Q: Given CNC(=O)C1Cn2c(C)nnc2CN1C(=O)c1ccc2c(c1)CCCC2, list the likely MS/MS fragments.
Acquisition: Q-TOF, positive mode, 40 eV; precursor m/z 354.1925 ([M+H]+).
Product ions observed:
159.081 [999]
131.086 [131]
91.055 [63]
259.144 [50]
96.056 [42]
323.151 [33]
354.192 [30]
200.107 [29]
129.070 [22]
116.062 [21]
216.103 [21]
